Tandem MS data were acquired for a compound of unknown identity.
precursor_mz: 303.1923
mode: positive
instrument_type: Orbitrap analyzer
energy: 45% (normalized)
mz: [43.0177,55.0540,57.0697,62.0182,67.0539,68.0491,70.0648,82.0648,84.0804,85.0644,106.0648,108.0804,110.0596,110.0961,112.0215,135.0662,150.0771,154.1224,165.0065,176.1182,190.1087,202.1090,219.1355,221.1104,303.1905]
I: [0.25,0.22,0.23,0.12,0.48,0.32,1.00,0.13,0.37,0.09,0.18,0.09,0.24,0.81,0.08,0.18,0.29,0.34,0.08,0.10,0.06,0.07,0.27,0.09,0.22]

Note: [M+H]+ assumed; M = 303.1923 - 1.0073 = 302.1850 Da.
7 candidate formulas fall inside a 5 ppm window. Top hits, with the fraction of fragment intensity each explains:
C15H30N2S2 -0.1 ppm, 63%
C15H22N6O -1.6 ppm, 94%
C14H26N2O5 +2.8 ppm, 75%
Peak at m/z 150.0771: consistent with C6H8N5+ from C15H22N6O, impossible for C14H26N2O5.
Selected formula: C15H22N6O (error -1.6 ppm, RDBE 8).
Annotated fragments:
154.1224 C9H16NO+, loss of C6H7N5
150.0771 C6H8N5+, loss of C9H15NO
110.0961 C7H12N+, loss of C8H11N5O
84.0804 C5H10N+, loss of C10H13N5O
70.0648 C4H8N+, loss of C11H15N5O; pyrrolinium (proline/pyrrolidine immonium)
68.0491 C4H6N+, loss of C11H17N5O
67.0539 C5H7+, loss of C10H16N6O
For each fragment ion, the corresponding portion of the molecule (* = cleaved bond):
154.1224 *C1CCN(C2CCOCC2)C1
150.0771 *Nc1cc(C)nc2ncnn12
70.0648 *C1CCN(*)C1
68.0491 *C1CCN(*)C1
What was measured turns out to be c1(NC2CCN(C3CCOCC3)C2)cc(C)nc2ncnn12, i.e. C15H22N6O.
